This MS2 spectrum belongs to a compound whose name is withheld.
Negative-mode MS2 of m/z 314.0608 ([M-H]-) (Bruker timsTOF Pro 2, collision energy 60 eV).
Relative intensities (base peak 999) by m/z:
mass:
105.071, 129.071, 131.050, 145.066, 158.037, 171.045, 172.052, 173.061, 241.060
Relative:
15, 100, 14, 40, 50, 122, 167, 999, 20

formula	C15H13N3O3S
groups	amide, benzene ring
name	5,7-dimethyl-N-(5-methyl-1,3,4-thiadiazol-2-yl)-4-oxo-4H-chromene-2-carboxamide
smiles	Cc1cc(C)c2c(=O)cc(C(=O)Nc3nnc(C)s3)oc2c1
